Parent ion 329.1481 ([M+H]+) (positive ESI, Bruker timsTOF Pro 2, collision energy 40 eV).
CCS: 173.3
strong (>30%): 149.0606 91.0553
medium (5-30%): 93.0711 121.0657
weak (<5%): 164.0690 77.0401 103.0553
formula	C16H19F3N2O2
smiles	N1CC2(CNC(=O)c3cccc(OC)c3C)CC2(C(F)(F)F)C1
name	rac-3-methoxy-2-methyl-N-{[(1R,5S)-5-(trifluoromethyl)-3-azabicyclo[3.1.0]hexan-1-yl]methyl}benzamide
